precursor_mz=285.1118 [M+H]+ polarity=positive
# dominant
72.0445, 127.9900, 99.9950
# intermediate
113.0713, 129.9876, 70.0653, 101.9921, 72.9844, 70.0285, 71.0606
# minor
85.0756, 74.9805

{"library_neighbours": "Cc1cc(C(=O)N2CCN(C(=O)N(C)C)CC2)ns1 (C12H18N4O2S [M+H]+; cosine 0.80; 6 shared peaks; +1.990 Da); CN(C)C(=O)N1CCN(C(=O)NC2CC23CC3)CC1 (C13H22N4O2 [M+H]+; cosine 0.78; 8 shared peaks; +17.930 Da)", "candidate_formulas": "C12H17ClN4O2 (+1.8 ppm), C12H16F4O3 (+3.4 ppm), C12H25ClOS2 (+3.5 ppm), C10H13FN6O3 (+4.2 ppm), C10H21FN2O2S2 (+5.9 ppm); 35 CHNOPSFCl formulas within 10 ppm", "formula": "C12H17ClN4O2", "fragments": "127.9900 C5H3ClNO+, 113.0713 C5H9N2O+, 99.9950 C4H3ClN+, 72.0445 C3H6NO+, 70.0653 C4H8N+", "rdbe": "6", "smiles": "CN(C)C(=O)N1CCN(C(=O)c2cc(Cl)c[nH]2)CC1", "instrument": "Bruker timsTOF Pro 2", "collision_energy": "60 eV", "ccs": "160.3"}
